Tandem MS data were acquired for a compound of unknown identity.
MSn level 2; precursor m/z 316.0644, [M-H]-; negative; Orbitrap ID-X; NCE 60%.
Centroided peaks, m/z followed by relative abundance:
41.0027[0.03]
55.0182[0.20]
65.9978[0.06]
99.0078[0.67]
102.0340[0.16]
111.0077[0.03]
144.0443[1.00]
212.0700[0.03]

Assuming [M-H]-, subtracting the adduct gives 316.0644 + 1.0073 = 317.0717 Da for the neutral.
Accurate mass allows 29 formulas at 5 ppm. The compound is C16H15NO4S (-1.6 ppm, 10 rings plus double bonds).
With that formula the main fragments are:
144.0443 C9H6NO-, loss of C7H8O3S
99.0078 C4H3O3-, loss of C12H11NOS
65.9978 C3NO-, loss of C13H14O3S
55.0182 C3H3O-, loss of C13H11NO3S
Portions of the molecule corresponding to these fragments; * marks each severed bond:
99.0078 *C(=O)C(*)CC(=O)O
The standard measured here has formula C16H15NO4S and structure O=C(O)CC1CC(C(=O)c2ccccc2)=C2SCCN2C1=O.
